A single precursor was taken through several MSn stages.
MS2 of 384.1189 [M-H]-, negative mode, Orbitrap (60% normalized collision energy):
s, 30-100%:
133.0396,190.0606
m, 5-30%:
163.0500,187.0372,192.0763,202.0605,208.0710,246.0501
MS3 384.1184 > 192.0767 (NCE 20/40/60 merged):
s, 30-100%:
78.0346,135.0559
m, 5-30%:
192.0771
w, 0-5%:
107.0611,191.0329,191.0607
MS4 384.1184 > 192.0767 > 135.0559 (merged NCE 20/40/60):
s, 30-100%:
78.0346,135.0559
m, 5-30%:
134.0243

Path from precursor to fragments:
C19H18N3O6- -(C10H8O4)-> C9H10N3O2- -(C2H3NO)-> C7H7N2O-
Question: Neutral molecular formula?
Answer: C19H19N3O6
Question: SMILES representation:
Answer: COc1cccc(C2C3=C(COC3=O)Nc3c2c(=O)n(C)c(=O)n3C)c1OC
